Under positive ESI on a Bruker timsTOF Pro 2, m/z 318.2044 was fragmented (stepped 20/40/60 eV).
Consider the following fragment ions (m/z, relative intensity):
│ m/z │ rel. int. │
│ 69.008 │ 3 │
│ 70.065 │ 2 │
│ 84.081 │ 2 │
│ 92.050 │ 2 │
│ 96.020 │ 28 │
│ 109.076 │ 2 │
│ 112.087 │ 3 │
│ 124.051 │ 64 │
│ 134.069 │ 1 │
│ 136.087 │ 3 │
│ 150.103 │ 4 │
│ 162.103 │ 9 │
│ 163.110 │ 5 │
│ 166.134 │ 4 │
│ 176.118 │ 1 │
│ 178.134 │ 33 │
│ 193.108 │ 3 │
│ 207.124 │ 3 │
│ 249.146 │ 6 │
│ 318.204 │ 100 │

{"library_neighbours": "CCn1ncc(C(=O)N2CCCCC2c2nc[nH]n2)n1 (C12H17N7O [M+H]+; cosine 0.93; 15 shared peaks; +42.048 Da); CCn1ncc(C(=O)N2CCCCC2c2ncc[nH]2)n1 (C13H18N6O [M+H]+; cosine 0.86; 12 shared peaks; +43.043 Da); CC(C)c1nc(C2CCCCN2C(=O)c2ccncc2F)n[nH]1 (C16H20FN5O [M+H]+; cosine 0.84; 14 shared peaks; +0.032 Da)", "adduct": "[M+H]+", "neutral_mass": "317.1964", "candidate_formulas": "C12H24FN7O2 (-1.3 ppm), C15H23N7O (+2.3 ppm), C20H25F2N (+5.1 ppm), C16H28FNO4 (-9.8 ppm); 16 CHNOPSFCl formulas within 10 ppm", "formula": "C15H23N7O", "smiles": "CCn1ncc(C(=O)N2CCCCC2c2n[nH]c(C(C)C)n2)n1", "name": "1-(2-ethyl-2H-1,2,3-triazole-4-carbonyl)-2-[5-(propan-2-yl)-1H-1,2,4-triazol-3-yl]piperidine"}
